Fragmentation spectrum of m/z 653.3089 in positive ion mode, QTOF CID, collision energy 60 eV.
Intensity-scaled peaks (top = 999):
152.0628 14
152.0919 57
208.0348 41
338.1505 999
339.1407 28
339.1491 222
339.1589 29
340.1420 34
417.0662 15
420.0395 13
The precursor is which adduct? [2M+Na]+. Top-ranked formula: C17H21N3O3. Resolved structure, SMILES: CNC(=O)C1CCCN1C(=O)Cn1ccc2cc(OC)ccc21. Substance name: 1-[2-(5-methoxy-1H-indol-1-yl)acetyl]-N-methylpyrrolidine-2-carboxamide.
